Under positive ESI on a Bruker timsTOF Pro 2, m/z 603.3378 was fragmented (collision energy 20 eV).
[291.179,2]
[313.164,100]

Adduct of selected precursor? [2M+Na]+. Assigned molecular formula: C15H22N4O2.
